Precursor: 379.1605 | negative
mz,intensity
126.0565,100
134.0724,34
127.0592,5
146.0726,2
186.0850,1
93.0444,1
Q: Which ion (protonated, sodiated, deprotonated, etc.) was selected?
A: [M+HCOO]-
Q: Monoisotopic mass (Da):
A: 334.1617
Q: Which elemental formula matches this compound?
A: C14H21F3N4O2
Q: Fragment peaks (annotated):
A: 134.0724 C7H8N3-; 126.0565 C6H8NO2-
Q: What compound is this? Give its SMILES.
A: Cc1nn(C)c(C)c1C(NC(=O)NCC1(CO)CC1)C(F)(F)F
Q: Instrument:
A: Bruker timsTOF Pro 2
Q: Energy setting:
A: 40 eV
Q: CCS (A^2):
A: 183.8
